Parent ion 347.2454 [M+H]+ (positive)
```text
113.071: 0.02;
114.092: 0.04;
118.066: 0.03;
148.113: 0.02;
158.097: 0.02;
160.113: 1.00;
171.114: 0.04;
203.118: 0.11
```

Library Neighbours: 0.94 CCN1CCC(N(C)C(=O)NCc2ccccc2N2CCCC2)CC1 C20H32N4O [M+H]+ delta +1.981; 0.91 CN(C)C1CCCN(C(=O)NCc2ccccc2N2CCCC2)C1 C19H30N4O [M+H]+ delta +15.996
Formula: C19H30N4O2
Fragments: 203.118 C12H15N2O+; 171.114 C8H15N2O2+; 160.113 C11H14N+; 114.092 C6H12NO+
Smiles: CN(CCN1CCOCC1)C(=O)NCc1ccccc1N1CCCC1
Name: 3-methyl-3-[2-(morpholin-4-yl)ethyl]-1-{[2-(pyrrolidin-1-yl)phenyl]methyl}urea
Instrument: Bruker timsTOF Pro 2
Collision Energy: 40 eV
Ccs: 181.3
